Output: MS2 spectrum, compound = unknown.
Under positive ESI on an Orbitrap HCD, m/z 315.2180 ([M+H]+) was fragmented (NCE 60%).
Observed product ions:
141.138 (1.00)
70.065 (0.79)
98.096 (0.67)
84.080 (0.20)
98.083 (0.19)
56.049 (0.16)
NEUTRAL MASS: 314.2107
FRAGMENTS: 141.138 C8H17N2+; 98.096 C6H12N+; 70.065 C4H8N+
FORMULA: C18H26N4O
SMILES: c1(-c2noc(CCN3CCN(C(C)C)CC3)n2)ccc(C)cc1
NAME: 1-{2-[3-(4-methylphenyl)-1,2,4-oxadiazol-5-yl]ethyl}-4-(propan-2-yl)piperazine
